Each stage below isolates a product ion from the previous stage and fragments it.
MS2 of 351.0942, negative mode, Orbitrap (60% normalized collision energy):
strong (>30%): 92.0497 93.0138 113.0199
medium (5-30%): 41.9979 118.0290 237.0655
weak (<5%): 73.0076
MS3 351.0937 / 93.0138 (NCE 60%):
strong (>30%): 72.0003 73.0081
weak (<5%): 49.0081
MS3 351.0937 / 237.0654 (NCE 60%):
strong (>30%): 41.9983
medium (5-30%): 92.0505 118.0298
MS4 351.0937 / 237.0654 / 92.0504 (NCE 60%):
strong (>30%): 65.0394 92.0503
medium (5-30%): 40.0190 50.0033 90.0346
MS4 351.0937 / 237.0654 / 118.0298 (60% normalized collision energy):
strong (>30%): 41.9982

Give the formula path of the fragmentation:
C20H13F2N2O2-, minus C14H11FN2O2 gives C6H2F-
C20H13F2N2O2-, minus C6H4F2 gives C14H9N2O2-, minus C8H3NO2 gives C6H6N-
C20H13F2N2O2-, minus C6H4F2 gives C14H9N2O2-, minus C7H5NO gives C7H4NO-
Ionization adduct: [M-H]-. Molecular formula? C20H14F2N2O2. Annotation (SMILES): O=C(Nc1ccccc1)c1ccc(NC(=O)c2cc(F)ccc2F)cc1.
